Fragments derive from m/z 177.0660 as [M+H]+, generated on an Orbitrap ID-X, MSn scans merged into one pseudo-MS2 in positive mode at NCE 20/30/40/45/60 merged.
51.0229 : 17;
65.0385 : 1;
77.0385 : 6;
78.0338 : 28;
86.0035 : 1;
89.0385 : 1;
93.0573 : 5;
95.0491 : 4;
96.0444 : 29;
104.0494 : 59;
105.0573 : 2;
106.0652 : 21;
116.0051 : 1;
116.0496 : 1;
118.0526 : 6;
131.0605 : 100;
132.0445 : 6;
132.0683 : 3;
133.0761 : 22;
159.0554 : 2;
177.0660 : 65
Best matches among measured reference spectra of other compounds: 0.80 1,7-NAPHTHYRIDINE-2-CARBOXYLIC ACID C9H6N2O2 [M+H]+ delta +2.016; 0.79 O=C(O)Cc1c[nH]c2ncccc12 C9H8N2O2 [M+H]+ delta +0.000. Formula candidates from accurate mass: C9H8N2O2 (+0.8 ppm). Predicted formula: C9H8N2O2. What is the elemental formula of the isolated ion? C9H9N2O2+. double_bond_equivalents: 7. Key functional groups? carboxylic acid, pyridine, pyrazole. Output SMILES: O=C(O)Cc1cnn2ccccc12.
